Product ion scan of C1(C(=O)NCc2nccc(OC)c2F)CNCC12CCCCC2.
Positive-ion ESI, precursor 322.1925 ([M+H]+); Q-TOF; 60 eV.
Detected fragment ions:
peak_mz & I(rel) [%] & ion \\
140.051 & 100 & C7H7FNO+ \\
95.086 & 38 & C7H11+ \\
138.129 & 18 & C9H16N+ \\
128.051 & 16 & C6H7FNO+ \\
109.102 & 12 & C8H13+ \\
93.071 & 11 &  \\
91.055 & 11 &  \\
157.078 & 10 & C7H10FN2O+ \\
78.035 & 6 &  \\
112.113 & 5 & C7H14N+ \\
106.030 & 5 &  \\
81.070 & 4 & C6H9+ \\
Collision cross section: 180.8
